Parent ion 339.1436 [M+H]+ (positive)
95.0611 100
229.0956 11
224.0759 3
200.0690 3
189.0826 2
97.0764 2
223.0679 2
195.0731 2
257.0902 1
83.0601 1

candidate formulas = C15H24F2O4S (0.0 ppm), C16H17F3N4O (+2.6 ppm), C10H22N6O5S (-2.7 ppm), C12H24FN4O2PS (+6.4 ppm), C9H14F4N10 (+7.2 ppm); 56 CHNOPSFCl formulas within 10 ppm
formula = C16H17F3N4O
fragments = 229.0956 C11H12F3N2+
groups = lactam; tertiary amine; benzene ring; piperazine; imidazole; trifluoromethyl
smiles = Cn1ccnc1CN1CCNC(=O)C1c1ccccc1C(F)(F)F
name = 4-[(1-methyl-1H-imidazol-2-yl)methyl]-3-[2-(trifluoromethyl)phenyl]piperazin-2-one
instrument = Bruker timsTOF Pro 2
collision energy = 40 eV
ccs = 167.6
